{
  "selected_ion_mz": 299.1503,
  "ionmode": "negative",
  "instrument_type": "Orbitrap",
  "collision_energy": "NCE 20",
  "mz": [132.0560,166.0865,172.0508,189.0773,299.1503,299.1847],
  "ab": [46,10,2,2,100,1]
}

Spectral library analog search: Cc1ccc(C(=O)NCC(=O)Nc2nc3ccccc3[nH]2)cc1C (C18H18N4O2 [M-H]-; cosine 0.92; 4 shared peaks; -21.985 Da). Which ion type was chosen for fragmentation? [M-H]-. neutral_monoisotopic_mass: 300.1586. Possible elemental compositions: C16H28OS2 (-1.9 ppm), C12H25FO7 (-2.8 ppm), C16H20N4O2 (-3.5 ppm); 15 CHNOPSFCl formulas within 5 ppm. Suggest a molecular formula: C16H20N4O2. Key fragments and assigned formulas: 166.0865 C9H12NO2-, 132.0560 C7H6N3-. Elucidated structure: O=C(CNC(=O)C1CCCCC1)Nc1nc2ccccc2[nH]1.
